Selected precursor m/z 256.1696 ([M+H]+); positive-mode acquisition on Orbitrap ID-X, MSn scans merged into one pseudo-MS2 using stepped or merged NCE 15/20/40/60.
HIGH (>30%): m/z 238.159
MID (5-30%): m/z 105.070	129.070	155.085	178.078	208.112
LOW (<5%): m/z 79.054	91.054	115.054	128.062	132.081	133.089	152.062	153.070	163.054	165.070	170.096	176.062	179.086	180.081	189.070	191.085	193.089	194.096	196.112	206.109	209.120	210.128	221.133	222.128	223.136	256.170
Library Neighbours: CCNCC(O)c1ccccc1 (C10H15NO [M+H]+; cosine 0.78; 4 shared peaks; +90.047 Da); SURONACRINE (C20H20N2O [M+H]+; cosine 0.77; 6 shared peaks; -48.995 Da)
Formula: C17H21NO
Fragments: 238.159 C17H20N+; 208.112 C15H14N+; 105.070 C8H9+
Smiles: Cc1cccc(C#CC2(O)CCCC3NCCC32)c1
Name: UNII-3I7Q54OZV9
